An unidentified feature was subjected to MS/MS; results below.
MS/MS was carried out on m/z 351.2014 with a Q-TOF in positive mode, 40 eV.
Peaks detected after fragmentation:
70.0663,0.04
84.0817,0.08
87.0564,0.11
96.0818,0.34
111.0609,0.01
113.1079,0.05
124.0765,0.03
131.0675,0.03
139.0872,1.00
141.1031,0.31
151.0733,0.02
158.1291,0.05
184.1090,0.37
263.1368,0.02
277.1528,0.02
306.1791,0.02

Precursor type [M+H]+; M(neutral) = 351.2014 - 1.0073 = 350.1941 Da.
Accurate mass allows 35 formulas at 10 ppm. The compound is C15H25F3N4O2 (+3.3 ppm, 4 rings plus double bonds).
My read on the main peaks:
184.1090 C8H14N3O2+, loss of C7H12F3N
158.1291 C7H16N3O+, loss of C8H10F3NO
141.1031 C7H13N2O+, loss of C8H13F3N2O
113.1079 C6H13N2+, loss of C9H13F3N2O2
96.0818 C6H10N+, loss of C9H16F3N3O2
87.0564 C3H7N2O+, loss of C12H19F3N2O
84.0817 C5H10N+, loss of C10H16F3N3O2; tetrahydropyridinium (piperidine type)
Final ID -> C1CCC(NC(=O)NC2CCN(CC(N)=O)CC2)CC1C(F)(F)F | C15H25F3N4O2
